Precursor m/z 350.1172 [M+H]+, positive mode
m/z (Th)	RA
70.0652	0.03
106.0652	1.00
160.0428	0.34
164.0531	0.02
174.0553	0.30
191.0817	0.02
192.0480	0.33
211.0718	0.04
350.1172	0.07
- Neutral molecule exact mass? 349.1096
- Proposed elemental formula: C16H19N3O4S
- So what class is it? Lactams / Beta lactams
- Which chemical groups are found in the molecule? carboxylic acid; amide; lactam; primary amine; thioether; benzene ring
- Chemical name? Ampicillin
- Report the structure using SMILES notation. CC1(C)SC2C(NC(=O)C(N)c3ccccc3)C(=O)N2C1C(=O)O
- Organisms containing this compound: Streptomyces niveus, Streptomyces koyangensis, Streptomyces hygroscopicus, among others
- Instrument: Orbitrap ID-X
- Collision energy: NCE 15%
